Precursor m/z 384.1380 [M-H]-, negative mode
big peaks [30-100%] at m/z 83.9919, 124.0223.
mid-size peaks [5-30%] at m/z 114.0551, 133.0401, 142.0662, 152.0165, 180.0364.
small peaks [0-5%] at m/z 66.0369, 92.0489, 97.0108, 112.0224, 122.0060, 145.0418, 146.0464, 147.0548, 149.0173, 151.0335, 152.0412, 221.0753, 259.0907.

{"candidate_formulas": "C20H23N3O3S (-1.9 ppm), C12H22ClF2N7O3 (+3.1 ppm), C20H20F5NO (-3.2 ppm), C17H22ClF2N5O (-7.3 ppm), C9H21F5N7O2P (+9.9 ppm); 107 CHNOPSFCl formulas within 10 ppm", "formula": "C20H23N3O3S", "smiles": "C(=O)(O)C1CCN(C(=O)C2CN(Cc3ccccc3)CC2c2nccs2)C1", "name": "rac-1-[(3R,4R)-1-benzyl-4-(1,3-thiazol-2-yl)pyrrolidine-3-carbonyl]pyrrolidine-3-carboxylic acid", "instrument": "Bruker timsTOF Pro 2", "collision_energy": "60 eV", "ccs": "197.7"}
